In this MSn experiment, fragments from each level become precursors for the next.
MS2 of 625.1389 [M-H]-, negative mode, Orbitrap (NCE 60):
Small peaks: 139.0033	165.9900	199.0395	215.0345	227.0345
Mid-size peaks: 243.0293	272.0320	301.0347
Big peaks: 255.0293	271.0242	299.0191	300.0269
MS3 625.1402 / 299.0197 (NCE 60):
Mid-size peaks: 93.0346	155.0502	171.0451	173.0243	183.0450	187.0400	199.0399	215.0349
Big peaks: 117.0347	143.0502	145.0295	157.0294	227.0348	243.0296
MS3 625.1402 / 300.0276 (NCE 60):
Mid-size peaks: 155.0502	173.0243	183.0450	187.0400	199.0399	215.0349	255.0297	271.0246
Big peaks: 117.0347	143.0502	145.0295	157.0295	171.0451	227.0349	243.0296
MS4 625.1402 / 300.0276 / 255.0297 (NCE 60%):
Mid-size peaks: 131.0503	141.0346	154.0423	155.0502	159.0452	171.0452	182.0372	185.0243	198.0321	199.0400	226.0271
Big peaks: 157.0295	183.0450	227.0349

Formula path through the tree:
C27H29O17-, minus C12H22O10 gives C15H7O7-
C27H29O17-, minus C12H21O10 gives C15H8O7-, minus CHO2 gives C14H7O5-
1. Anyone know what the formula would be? C27H30O17
2. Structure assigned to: Linocinamarin
3. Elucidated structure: O=c1c(OC2OC(CO)C(O)C(O)C2O)c(-c2ccc(O)cc2)oc2c(OC3OC(CO)C(O)C(O)C3O)c(O)cc(O)c12
